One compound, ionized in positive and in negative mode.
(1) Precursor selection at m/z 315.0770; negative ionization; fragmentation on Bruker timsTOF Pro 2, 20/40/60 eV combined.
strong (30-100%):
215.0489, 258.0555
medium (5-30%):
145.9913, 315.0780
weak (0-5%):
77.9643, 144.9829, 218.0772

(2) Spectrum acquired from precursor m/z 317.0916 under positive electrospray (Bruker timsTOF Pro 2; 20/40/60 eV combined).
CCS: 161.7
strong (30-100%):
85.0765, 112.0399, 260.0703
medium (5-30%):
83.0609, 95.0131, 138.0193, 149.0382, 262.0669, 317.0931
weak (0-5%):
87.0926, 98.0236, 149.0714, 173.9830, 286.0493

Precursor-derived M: 316.0843 from 315.0770 as [M-H]-; 316.0843 from 317.0916 as [M+H]+.
Neutral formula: C11H16N4O5S
Assign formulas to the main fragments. from the [M+H]+ precursor, 260.0703 C9H14N3O4S+, 112.0399 C5H6NO2+, 95.0131 C5H3O2+, 85.0765 C4H9N2+, 83.0609 C4H7N2+
Molecular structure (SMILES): CNC(=O)N1CCN(S(=O)(=O)c2ccc(C(N)=O)o2)CC1
Compound: 4-[(5-carbamoylfuran-2-yl)sulfonyl]-N-methylpiperazine-1-carboxamide
